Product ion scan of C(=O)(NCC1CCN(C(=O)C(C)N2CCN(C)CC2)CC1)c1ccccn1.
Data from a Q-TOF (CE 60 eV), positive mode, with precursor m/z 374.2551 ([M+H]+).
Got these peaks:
70.0658 38 C4H8N+
82.0653 2 C5H8N+
83.0609 2 C4H7N2+
84.0813 100 C5H10N+
97.0764 6 C5H9N2+
98.0842 26 C5H10N2+
112.1001 18 C6H12N2+
127.1233 75 C7H15N2+
CCS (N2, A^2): 190.0
